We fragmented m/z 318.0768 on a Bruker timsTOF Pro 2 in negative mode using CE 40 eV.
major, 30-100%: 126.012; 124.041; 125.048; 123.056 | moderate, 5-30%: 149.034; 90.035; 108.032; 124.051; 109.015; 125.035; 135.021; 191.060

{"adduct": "[M-H]-", "formula": "C14H14ClN5O2", "smiles": "CN(C(=O)c1c[nH]nn1)C1CCN(c2ccccc2Cl)C1=O"}
